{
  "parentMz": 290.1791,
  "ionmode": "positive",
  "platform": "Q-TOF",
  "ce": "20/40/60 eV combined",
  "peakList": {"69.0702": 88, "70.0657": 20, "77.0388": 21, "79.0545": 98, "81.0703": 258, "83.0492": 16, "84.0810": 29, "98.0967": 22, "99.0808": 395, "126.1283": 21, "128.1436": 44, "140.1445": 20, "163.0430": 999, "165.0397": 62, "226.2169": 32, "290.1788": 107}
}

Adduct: [M+H]+
Monoisotopic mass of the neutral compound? 289.1712
State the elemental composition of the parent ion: C14H28NO3S+
What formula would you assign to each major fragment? 163.0430 C6H11O3S+; 128.1436 C8H18N+; 99.0808 C6H11O+; 81.0703 C6H9+; 79.0545 C6H7+; 69.0702 C5H9+
What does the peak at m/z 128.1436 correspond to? C8H18N+
Which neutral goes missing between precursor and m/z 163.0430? C8H17N
Q: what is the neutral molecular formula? C14H27NO3S
Ring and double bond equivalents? 2
Substructure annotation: sulfonamide
Annotation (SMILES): C1CCCCC(CC)N1S(=O)(=O)CC1CCOCC1
